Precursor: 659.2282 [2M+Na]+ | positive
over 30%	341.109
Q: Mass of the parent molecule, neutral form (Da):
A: 318.1191
Q: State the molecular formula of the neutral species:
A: C14H17F3N2O3
Q: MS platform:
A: Bruker timsTOF Pro 2
Q: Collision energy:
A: 20 eV
Q: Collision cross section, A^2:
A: 243.1
